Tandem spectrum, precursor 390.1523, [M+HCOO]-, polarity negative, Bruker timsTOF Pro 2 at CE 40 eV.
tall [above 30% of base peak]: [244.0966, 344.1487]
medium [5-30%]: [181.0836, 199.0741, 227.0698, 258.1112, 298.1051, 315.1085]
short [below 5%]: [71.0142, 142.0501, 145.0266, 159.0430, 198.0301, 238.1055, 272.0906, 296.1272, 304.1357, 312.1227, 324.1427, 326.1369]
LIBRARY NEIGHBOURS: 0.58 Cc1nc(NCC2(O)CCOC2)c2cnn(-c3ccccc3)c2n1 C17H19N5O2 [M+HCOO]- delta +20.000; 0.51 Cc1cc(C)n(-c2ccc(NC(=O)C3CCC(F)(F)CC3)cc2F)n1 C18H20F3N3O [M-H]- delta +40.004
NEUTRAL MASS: 345.1552
FORMULA: C17H22F3NO3
GROUPS: amide; alcohol; benzene ring; trifluoromethyl
SMILES: CCC(Cc1ccc(C(F)(F)F)cc1)C(=O)NCC1(O)CCOC1
